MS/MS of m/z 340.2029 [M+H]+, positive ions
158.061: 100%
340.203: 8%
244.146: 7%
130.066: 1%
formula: C20H25N3O2
fragments: 244.146 C14H18N3O+; 158.061 C10H8NO+
smiles: Cn1ccc2c(C(=O)N3CCN(C(=O)C4CCCC4)CC3)cccc21
instrument: Bruker timsTOF Pro 2
collision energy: 20 eV
ccs: 187.3
